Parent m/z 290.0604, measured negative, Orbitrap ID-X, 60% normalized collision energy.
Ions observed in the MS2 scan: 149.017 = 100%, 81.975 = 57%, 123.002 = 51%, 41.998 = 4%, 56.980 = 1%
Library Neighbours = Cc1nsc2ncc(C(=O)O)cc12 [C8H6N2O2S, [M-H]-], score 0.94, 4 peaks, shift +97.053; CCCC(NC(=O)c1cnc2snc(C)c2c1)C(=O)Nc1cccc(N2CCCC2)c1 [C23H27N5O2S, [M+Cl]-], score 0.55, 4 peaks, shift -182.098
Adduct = [M-H]-
Neutral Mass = 291.0678
Formula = C13H13N3O3S
Precursor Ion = C13H12N3O3S-
Diagnostic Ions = 41.998 = cyanate
Smiles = Cc1nsc2ncc(C(=O)N3CCC(C(=O)O)C3)cc12
